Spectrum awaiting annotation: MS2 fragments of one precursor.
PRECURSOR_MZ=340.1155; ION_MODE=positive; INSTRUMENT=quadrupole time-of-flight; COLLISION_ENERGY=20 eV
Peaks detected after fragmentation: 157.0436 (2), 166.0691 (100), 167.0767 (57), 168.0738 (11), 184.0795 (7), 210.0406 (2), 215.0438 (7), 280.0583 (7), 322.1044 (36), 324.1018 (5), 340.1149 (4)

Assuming [M+H]+, what neutral mass results? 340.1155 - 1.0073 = 339.1082 Da.
formula_candidates=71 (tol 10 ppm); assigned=C15H21N3O2S2; error=+2.1 ppm; rdbe=7
Explaining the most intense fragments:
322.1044 C15H20N3OS2+, loss of water (H2O)
280.0583 C12H14N3OS2+, loss of C3H8O
215.0438 C9H13NOS2+, loss of C6H9N2O
167.0767 C9H13NS+, loss of C6H9N2O2S
166.0691 C9H12NS+, loss of C6H10N2O2S
Taken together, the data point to c1sc(C2CCCC2)nc1CS(=O)Cc1nc(C(C)C)no1 (C15H21N3O2S2).
